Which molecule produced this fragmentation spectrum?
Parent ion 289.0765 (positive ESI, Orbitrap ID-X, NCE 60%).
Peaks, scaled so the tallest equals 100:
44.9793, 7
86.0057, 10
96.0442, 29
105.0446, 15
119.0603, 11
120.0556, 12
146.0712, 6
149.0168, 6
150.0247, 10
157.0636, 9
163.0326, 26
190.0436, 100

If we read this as [M+H]+, the neutral should be 289.0765 - 1.0073 = 288.0692 Da.
Accurate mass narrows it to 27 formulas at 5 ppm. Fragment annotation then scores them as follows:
C10H13FN4O3S -0.1 ppm, 100%
C7H11F3N4O5 +3.7 ppm, 67%
C13H12N4O2S +3.9 ppm, 100%
Candidate C13H12N4O2S preferred (+3.9 ppm, RDBE 10); candidates such as C10H13FN4O3S achieve the same coverage only with more heteroatom kinds.
Explained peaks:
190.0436 C9H8N3S+, loss of C4H5NO2
150.0247 C7H6N2S+, loss of C6H7N2O2
149.0168 C7H5N2S+, loss of C6H8N2O2
96.0442 C5H6NO+, loss of C8H7N3OS
86.0057 C3H4NS+, loss of C10H9N3O2
Substructures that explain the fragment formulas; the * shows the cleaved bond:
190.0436 *Cc1csc(Nc2ccccn2)n1
86.0057 *c1csc(*)n1
The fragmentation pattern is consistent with O=C1CCC(=O)N1Cc1csc(Nc2ccccn2)n1, formula C13H12N4O2S.
